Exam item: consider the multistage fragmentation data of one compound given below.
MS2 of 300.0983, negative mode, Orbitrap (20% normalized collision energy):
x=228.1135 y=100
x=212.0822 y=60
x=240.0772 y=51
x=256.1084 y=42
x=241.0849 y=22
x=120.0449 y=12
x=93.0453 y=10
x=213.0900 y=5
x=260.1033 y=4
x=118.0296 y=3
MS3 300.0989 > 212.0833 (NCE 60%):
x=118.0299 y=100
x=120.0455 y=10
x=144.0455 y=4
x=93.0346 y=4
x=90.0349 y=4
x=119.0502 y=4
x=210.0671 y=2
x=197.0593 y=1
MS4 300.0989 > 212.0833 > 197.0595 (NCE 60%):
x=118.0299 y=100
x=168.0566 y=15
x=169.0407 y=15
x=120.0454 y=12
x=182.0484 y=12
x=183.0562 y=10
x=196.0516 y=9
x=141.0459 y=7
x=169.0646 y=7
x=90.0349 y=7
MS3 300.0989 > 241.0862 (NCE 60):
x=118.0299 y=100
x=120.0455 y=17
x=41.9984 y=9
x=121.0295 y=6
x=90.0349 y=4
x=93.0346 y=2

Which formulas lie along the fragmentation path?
C15H14N3O4- -(C3H4O3)-> C12H10N3O- -(CH3)-> C11H7N3O-
ADDUCT: [M-H]-
FORMULA: C15H15N3O4
SMILES: COc1ccc(C(NC(=O)c2cc(C)ncn2)C(=O)O)cc1
